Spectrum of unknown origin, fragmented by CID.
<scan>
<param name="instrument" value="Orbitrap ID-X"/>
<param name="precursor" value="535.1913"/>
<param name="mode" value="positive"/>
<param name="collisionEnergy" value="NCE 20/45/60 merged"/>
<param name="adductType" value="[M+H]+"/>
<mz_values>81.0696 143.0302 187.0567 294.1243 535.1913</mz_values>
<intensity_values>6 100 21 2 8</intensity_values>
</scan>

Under [M+H]+, neutral M equals 535.1913 - 1.0073 = 534.1840 Da.
formula_candidates=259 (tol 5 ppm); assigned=C27H24F2N6O4; error=+2.5 ppm; rdbe=18
Major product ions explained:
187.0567 C9H9F2O2+, loss of C18H16N6O2
143.0302 C7H5F2O+, loss of C20H20N6O3
Class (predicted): Indazoles
Identified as COc1cnccc1Nc1nc(-c2nn(Cc3c(F)cc(OCCO)cc3F)c3ccccc23)ncc1OC (molecular formula C27H24F2N6O4).
